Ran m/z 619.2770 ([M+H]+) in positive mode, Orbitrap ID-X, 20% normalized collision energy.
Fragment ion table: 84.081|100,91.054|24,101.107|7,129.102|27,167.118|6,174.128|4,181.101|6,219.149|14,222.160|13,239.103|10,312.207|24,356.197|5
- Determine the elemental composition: C33H38N4O8
- What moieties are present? carboxylic acid, amide, carbamate, benzene ring
- Tentative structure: O=C(CCC(NC(=O)OCc1ccccc1)C(=O)O)NCCCCC(NC(=O)OCc1ccccc1)C(=O)Nc1ccccc1
